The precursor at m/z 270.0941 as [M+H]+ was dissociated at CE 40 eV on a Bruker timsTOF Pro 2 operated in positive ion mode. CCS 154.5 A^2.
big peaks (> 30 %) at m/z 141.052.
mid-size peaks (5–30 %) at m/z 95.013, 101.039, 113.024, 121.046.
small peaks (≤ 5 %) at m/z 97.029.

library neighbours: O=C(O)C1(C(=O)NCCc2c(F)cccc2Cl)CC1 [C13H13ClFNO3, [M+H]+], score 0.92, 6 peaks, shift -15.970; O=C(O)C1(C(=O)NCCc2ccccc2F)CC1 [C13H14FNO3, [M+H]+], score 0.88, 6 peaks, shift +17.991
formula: C13H13F2NO3
groups: carboxylic acid, amide, benzene ring, aryl fluoride
smiles: O=C(O)C1(C(=O)NCCc2c(F)cccc2F)CC1
